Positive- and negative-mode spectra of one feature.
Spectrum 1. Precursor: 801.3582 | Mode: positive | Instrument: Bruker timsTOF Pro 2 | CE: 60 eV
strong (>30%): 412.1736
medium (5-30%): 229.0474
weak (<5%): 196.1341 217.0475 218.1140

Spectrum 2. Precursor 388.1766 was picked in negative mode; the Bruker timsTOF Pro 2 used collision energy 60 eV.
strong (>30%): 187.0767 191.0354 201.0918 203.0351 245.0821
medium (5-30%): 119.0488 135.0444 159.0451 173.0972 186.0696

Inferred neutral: 389.1845 from 801.3582 as [2M+Na]+; 389.1839 from 388.1766 as [M-H]-
- MolecularFormula: C21H27NO6
- Assign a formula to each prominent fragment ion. from the [2M+Na]+ precursor, 412.1736 C21H27NNaO6+; 229.0474 C11H10NaO4+
- Structure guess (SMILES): COc1c(C)c2c(c(O)c1CC=C(C)CCC(=O)N1CCOCC1)C(=O)OC2
